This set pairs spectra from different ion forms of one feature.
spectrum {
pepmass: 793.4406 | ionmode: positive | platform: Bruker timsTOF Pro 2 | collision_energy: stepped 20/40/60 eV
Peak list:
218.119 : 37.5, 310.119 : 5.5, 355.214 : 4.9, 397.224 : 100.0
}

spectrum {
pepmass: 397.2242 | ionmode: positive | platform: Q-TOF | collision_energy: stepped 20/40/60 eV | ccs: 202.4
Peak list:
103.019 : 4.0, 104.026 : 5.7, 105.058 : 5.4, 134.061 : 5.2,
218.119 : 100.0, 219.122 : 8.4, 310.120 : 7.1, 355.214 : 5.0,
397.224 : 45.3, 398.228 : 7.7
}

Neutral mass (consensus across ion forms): 396.2167 from 793.4406 as [2M+H]+; 396.2169 from 397.2242 as [M+H]+
Question: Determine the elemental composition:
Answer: C22H28N4O3
Question: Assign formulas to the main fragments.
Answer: from the [2M+H]+ precursor, 397.224 C22H29N4O3+; 355.214 C20H27N4O2+; 310.119 C17H16N3O3+; 218.119 C13H16NO2+
Question: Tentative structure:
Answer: Cc1nnc(C23CCC2CCN3C(=O)c2ccc(C(=O)NCC(C)(C)C)cc2)o1
